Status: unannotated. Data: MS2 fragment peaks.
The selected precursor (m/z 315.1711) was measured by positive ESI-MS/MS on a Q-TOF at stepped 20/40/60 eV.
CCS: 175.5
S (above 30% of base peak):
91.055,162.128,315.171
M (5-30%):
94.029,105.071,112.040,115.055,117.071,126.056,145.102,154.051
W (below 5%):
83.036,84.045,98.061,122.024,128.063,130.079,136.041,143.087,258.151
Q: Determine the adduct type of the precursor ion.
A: [M+H]+
Q: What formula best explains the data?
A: C18H22N2O3
Q: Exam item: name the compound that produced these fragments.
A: 1-(3-benzylpyrrolidin-1-yl)-3-(3-methoxy-1,2-oxazol-5-yl)propan-1-one
Q: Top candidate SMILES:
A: COc1cc(CCC(=O)N2CCC(Cc3ccccc3)C2)on1
